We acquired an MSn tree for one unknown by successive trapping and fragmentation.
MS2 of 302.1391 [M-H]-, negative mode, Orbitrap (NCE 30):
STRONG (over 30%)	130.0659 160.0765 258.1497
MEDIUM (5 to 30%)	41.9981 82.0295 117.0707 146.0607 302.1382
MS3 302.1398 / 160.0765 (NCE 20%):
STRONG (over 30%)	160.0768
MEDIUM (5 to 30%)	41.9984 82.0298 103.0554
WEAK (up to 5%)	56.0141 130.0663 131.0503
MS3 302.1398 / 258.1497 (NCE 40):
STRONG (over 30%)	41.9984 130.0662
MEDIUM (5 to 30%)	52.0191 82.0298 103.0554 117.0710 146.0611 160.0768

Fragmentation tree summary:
C17H20NO4-, minus C7H10O3 gives C10H10NO-
C17H20NO4-, minus CO2 gives C16H20NO2-
Proposed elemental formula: C17H21NO4. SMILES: O=C1OC(C(=O)NCC2(O)CCCCC2)Cc2ccccc21.
